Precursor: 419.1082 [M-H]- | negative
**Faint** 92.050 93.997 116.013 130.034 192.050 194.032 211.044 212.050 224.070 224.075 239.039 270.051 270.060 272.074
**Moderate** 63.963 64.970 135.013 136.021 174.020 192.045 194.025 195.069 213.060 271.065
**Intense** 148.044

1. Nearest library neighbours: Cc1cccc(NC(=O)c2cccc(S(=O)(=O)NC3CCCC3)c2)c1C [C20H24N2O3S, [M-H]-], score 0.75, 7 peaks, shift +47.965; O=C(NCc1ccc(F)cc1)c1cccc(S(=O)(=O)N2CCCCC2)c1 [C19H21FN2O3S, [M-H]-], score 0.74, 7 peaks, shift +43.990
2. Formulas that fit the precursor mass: C20H21FN2O5S (-0.1 ppm), C12H25FN4O7S2 (+1.4 ppm), C13H19ClF2N10S (-4.0 ppm), C13H24O15 (+9.4 ppm); 241 CHNOPSFCl formulas within 10 ppm
3. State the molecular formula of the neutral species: C20H21FN2O5S
4. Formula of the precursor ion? C20H20FN2O5S-
5. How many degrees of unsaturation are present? 11
6. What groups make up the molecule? ester, amide, methoxy, sulfonamide, benzene ring, aryl fluoride
7. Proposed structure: COC(=O)c1cc(NC(=O)c2cccc(S(=O)(=O)NC3CCCC3)c2)ccc1F
8. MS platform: Bruker timsTOF Pro 2
9. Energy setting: 60 eV
10. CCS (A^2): 203.2
